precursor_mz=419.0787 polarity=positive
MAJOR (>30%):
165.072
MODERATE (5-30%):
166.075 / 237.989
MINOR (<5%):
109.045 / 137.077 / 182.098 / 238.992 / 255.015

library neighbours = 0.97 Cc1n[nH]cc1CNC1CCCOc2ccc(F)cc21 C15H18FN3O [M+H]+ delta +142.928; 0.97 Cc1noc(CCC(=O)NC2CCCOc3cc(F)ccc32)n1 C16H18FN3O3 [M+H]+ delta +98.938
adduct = [M+H]+
formula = C18H15ClF4N2O3
rdbe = 10
groups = amide; benzene ring; pyridine; trifluoromethyl; aryl fluoride; aryl chloride
smiles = c1cc(F)cc2c1OCCCC2NC(=O)Cn1cc(C(F)(F)F)cc(Cl)c1=O
instrument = Bruker timsTOF Pro 2
collision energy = 20 eV
ccs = 190.4
